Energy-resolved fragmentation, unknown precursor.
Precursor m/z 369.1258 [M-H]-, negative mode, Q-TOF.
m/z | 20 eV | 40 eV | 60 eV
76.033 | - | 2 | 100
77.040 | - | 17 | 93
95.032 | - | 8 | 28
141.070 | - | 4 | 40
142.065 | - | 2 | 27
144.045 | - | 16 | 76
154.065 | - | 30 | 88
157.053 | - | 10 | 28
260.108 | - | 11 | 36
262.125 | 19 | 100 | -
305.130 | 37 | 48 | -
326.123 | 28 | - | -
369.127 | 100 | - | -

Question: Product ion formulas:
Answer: 326.123 C19H17FNO3-; 260.108 C18H14NO-; 157.053 C10H7NO-; 154.065 C11H8N-; 144.045 C9H6NO-; 142.065 C10H8N-; 141.070 C11H9-; 95.032 C6H4F-
Question: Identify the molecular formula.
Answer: C20H19FN2O4
Question: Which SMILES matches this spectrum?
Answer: NC(=O)C1(c2ccccc2)CCN(C(=O)c2ccc(C(=O)O)cc2F)CC1
